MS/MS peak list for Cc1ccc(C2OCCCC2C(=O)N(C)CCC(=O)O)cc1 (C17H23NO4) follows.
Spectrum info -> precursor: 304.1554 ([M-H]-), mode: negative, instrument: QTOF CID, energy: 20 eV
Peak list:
232.1330 (100) / 304.1566 (24) / 112.0769 (13) / 133.0666 (12)
CCS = 184.9
